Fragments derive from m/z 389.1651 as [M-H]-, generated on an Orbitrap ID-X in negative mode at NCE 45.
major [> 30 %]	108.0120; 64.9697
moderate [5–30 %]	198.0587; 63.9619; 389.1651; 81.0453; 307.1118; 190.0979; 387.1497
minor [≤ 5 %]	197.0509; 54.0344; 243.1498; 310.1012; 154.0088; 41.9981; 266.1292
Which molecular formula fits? C19H26N4O3S
Structure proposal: CCNS(=O)(=O)c1ccc(C)c(C(=O)N2CCCCC2c2ccnn2C)c1
